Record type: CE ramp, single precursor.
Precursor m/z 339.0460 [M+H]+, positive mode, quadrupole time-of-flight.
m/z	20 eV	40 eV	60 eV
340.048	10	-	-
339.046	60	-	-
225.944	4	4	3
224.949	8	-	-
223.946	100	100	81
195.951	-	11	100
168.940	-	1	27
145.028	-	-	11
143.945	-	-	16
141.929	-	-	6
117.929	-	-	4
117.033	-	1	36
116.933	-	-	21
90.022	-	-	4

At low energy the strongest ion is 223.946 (C7H3BrN3O+), but at high energy 195.951 (C6H3BrN3+) outgrows it.
FRAGMENTS: 223.946 C7H3BrN3O+, 195.951 C6H3BrN3+
FORMULA: C13H15BrN4O2
SMILES: CCOC1CCN(C(=O)c2cnn3cc(Br)cnc23)C1
NAME: (3S)-1-{6-bromopyrazolo[1,5-a]pyrimidine-3-carbonyl}-3-ethoxypyrrolidine
